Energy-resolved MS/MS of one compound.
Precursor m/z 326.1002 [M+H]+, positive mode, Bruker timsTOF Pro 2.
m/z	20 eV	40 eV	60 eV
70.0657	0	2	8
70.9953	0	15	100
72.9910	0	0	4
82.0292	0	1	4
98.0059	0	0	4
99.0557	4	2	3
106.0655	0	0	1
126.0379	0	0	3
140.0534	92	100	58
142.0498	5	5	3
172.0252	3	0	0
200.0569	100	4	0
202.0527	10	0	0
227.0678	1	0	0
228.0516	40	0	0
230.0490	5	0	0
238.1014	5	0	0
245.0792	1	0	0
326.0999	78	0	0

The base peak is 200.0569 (C9H14NS2+) when the collision energy is low and 70.9953 (C3H3S+) when it is high.
Main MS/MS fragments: 228.0516 C10H14NOS2+; 200.0569 C9H14NS2+; 140.0534 C7H10NS+; 70.9953 C3H3S+. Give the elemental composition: C14H19N3O2S2. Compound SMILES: c1(NC(=O)C(C)SCc2csc(C(C)C)n2)cc(C)no1.
